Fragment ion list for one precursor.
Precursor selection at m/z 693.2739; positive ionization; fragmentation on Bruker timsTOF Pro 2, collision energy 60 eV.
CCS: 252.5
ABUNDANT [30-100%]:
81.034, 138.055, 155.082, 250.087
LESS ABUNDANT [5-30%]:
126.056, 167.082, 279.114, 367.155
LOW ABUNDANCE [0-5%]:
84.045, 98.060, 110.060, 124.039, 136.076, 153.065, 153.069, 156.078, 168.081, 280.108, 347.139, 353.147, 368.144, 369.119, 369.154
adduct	[2M+H]+
neutral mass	346.1329
precursor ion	C36H39F2N4O8+
fragments	279.114 C14H16FN2O3+; 250.087 C13H13FNO3+; 155.082 C7H11N2O2+; 138.055 C7H8NO2+; 81.034 C5H5O+
formula	C18H19FN2O4
rdbe	10
groups	amide; lactam; benzene ring; furan; aryl fluoride
smiles	c1(CN2CC(C(=O)NCCOc3cccc(F)c3)CC2=O)ccco1
